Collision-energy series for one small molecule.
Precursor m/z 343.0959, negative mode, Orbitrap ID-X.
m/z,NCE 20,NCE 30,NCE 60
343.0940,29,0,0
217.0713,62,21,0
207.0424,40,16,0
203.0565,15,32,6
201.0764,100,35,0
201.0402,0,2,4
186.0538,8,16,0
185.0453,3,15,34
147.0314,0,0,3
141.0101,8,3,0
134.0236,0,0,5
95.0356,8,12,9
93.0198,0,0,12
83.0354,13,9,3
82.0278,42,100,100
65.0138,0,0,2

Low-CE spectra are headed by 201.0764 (C10H9N4O-); high-CE spectra are headed by 82.0278 (C2H2N4-).
ADDUCT: [M-H]-
FRAGMENTS: 217.0713 C10H9N4O2-, 203.0565 C9H7N4O2-, 201.0764 C10H9N4O-, 186.0538 C9H6N4O-, 185.0453 C9H5N4O-, 95.0356 C3H3N4-, 83.0354 C2H3N4-, 82.0278 C2H2N4-
FORMULA: C17H17ClN4O2
SMILES: COc1cccc(CNc2ncn[nH]2)c1OCc1ccc(Cl)cc1
